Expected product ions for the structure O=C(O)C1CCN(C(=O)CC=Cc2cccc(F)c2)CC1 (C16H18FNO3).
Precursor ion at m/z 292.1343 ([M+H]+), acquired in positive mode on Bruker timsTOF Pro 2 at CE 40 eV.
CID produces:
small peaks (up to 5%) at m/z 94.0647,113.0611,168.0831,173.0506.
mid-size peaks (5 to 30%) at m/z 84.0809,109.0455,110.0602,128.0714,130.0868,133.0450,145.0454,163.0555.
big peaks (over 30%) at m/z 112.0763,115.0548,135.0611.
